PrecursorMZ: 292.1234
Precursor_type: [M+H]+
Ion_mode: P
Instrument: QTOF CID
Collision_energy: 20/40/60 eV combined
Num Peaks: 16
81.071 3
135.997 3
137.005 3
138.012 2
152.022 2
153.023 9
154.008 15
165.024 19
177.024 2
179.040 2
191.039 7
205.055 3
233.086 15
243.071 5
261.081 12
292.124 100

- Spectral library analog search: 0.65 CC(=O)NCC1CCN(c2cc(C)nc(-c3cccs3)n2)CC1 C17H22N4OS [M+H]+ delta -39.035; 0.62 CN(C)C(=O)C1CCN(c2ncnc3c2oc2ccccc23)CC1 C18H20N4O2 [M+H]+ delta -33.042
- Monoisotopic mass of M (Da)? 291.1154
- Molecular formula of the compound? C13H17N5OS
- Give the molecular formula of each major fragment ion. 261.081 C12H13N4OS+, 233.086 C11H13N4S+, 191.039 C8H7N4S+, 165.024 C6H5N4S+, 153.023 C5H5N4S+
- Putative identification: N,5-dimethyl-1-{[1,3]thiazolo[5,4-d]pyrimidin-7-yl}piperidine-3-carboxamide
- Top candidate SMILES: CNC(=O)C1CC(C)CN(c2ncnc3scnc23)C1
